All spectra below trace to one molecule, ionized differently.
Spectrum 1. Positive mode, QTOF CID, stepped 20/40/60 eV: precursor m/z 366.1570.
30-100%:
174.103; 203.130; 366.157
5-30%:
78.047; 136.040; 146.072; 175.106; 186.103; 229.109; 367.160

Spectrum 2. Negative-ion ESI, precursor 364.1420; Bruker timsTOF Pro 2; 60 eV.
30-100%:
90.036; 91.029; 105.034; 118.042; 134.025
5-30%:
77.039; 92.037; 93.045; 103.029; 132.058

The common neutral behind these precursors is 365.1497 from 366.1570 as [M+H]+; 365.1493 from 364.1420 as [M-H]-.
{"formula": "C19H19N5O3", "fragments": "from the [M-H]- precursor, 134.025 C7H4NO2-; 132.058 C7H6N3-; 118.042 C6H4N3-; 105.034 C7H5O-; 90.036 C6H4N-", "name": "2-(2-nitrophenyl)-1-(3-{[1,2,4]triazolo[4,3-a]pyridin-3-yl}piperidin-1-yl)ethan-1-one", "smiles": "O=C(Cc1ccccc1[N+](=O)[O-])N1CCCC(c2nnc3ccccn23)C1"}
